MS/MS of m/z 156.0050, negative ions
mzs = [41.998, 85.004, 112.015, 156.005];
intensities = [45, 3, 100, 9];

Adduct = [M-H]-
Neutral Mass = 157.0124
Formula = C4H3N3O4
Fragments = 112.015 C3H2N3O2-; 41.998 CNO-
Neutral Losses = CO2 (carbon dioxide) to 112.015
Diagnostic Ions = 41.998 = cyanate
Class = Organoheterocyclic compounds > Triazines > Triazinones
Smiles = O=C(O)c1nc(=O)[nH]c(=O)[nH]1
Name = Oxonic Acid
Instrument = Orbitrap ID-X
Collision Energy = NCE 15%
